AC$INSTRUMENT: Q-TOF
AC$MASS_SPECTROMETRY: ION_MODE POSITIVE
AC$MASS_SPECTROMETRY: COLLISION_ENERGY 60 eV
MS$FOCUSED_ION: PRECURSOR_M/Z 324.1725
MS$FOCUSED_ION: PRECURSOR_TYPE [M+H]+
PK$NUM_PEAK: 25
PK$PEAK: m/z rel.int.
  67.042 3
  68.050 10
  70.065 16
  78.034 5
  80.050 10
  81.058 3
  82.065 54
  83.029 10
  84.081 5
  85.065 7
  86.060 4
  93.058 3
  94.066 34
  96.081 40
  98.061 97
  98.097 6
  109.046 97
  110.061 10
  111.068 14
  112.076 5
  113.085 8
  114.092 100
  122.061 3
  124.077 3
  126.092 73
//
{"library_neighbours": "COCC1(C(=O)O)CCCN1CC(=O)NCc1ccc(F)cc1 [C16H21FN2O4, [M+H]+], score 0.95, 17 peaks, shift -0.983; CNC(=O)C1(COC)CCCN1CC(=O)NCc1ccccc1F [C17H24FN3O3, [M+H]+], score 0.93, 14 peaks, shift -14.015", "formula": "C16H22FN3O3", "precursor_ion": "C16H23FN3O3+", "fragments": "126.092 C7H12NO+; 114.092 C6H12NO+; 111.068 C6H9NO+; 109.046 C7H6F+; 98.061 C5H8NO+; 96.081 C6H10N+; 82.065 C5H8N+; 70.065 C4H8N+", "smiles": "COCC1(C(N)=O)CCCN1CC(=O)NCc1ccccc1F"}
